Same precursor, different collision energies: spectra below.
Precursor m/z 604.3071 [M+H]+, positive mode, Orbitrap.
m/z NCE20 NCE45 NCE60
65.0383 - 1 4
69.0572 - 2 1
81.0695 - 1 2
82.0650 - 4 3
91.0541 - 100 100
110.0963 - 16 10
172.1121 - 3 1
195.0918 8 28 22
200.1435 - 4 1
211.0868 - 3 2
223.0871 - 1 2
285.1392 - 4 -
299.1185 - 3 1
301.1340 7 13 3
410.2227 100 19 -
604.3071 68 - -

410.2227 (C27H28N3O+) rules the low-energy spectrum, and 91.0541 (C7H7+) rules the high-energy one.
Interpreted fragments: 410.2227 C27H28N3O+; 301.1340 C20H17N2O+; 195.0918 C13H11N2+; 110.0963 C7H12N+; 91.0541 C7H7+
Predicted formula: C40H37N5O
Which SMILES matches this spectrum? c1ccc(Cn2c(-c3ccc(OCC(C4CCNCC4)n4c(-c5ccccc5)nc5ccccc54)cc3)nc3ccccc32)cc1
Compound: Deltarasin
